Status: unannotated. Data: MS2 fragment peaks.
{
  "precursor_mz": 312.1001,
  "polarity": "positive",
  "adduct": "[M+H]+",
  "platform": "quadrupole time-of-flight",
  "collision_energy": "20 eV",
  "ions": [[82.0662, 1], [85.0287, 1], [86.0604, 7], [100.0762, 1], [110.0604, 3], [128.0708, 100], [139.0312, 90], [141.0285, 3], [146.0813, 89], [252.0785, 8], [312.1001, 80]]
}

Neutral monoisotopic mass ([M+H]+): 312.1001 - 1.0073 = 311.0928 Da
Elemental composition C15H18ClNO4 (+1.2 ppm, RDBE 7), picked from 51 formulas within 10 ppm.
Interpretation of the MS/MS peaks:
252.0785 C13H15ClNO2+, loss of acetic acid (C2H4O2)
146.0813 C6H12NO3+, loss of C9H7ClO
139.0312 C8H8Cl+, loss of C7H11NO4
128.0708 C6H10NO2+, loss of C9H9ClO2
86.0604 C4H8NO+, loss of C11H11ClO3
ID: Cc1cccc(Cl)c1CC(=O)N1CCOC(CC(=O)O)C1  FORMULA: C15H18ClNO4
